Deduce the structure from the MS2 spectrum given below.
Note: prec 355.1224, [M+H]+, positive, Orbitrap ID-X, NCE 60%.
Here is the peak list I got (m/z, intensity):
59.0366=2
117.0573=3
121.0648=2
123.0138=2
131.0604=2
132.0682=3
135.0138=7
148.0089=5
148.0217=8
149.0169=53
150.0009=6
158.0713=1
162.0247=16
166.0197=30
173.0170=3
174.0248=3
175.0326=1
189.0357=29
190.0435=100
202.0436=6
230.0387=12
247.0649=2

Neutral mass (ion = [M+H]+): 355.1224 - 1.0073 = 354.1151 Da.
Candidates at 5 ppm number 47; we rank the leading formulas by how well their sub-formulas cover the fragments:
C18H18N4O2S +0.2 ppm, 100%
C15H19FN4O3S -3.0 ppm, 100%
C12H17F3N4O5 +0.1 ppm, 86%
C13H19ClN8S +2.6 ppm, 86%
C11H18N10S2 -1.7 ppm, 82%
Tied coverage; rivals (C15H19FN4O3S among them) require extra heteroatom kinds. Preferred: C18H18N4O2S, +0.2 ppm, RDBE 12.
What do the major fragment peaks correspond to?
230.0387 C11H8N3OS+, loss of C7H11NO
202.0436 C10H8N3S+, loss of C8H11NO2
190.0435 C9H8N3S+, loss of C9H11NO2
Final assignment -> A2ti-2, C18H18N4O2S, Cc1ccccc1OCc1nnc(SCC(N)=O)n1-c1ccccc1
